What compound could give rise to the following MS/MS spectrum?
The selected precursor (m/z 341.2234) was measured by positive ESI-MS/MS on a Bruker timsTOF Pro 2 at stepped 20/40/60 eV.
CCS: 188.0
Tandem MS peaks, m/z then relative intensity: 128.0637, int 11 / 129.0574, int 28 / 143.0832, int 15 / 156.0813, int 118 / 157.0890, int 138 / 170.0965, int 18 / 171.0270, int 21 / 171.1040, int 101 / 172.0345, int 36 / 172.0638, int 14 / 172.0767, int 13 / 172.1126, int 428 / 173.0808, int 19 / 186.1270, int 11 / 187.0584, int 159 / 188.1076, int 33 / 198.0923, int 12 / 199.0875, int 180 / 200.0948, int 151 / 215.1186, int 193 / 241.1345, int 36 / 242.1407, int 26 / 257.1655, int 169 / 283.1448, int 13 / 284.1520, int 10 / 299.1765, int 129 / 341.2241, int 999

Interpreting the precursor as [M+H]+ gives M = 341.2234 - 1.0073, i.e. 340.2161 Da.
Accurate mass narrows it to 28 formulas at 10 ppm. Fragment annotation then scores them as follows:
C21H28N2O2 +3.1 ppm, 81%
C11H26F2N8O2 +4.2 ppm, 59%
C16H29ClN6 +5.6 ppm, 39%
C14H25FN8O +7.6 ppm, 54%
Since C21H28N2O2 explains more fragment intensity than any rival, it was chosen (+3.1 ppm, RDBE 9).
Sub-formulas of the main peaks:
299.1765 C18H23N2O2+, loss of propene (C3H6)
257.1655 C16H21N2O+, loss of C5H8O
215.1186 C13H15N2O+, loss of C8H14O
172.1126 C12H14N+, loss of C9H15NO2
171.1040 C12H13N+, loss of C9H16NO2
157.0890 C11H11N+, loss of C10H18NO2
156.0813 C11H10N+, loss of C10H19NO2
Suggested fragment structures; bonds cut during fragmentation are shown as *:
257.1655 *N(C(=O)c1cc(C(C)C)nc2ccccc12)C(C)C
172.1126 *c1cc(C(C)C)nc2ccccc12
171.1040 *c1cc(C(C)C)nc2ccccc12
Taken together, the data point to CC(C)c1cc(C(=O)N(C(C)C)C2CCOCC2)c2ccccc2n1 (C21H28N2O2).
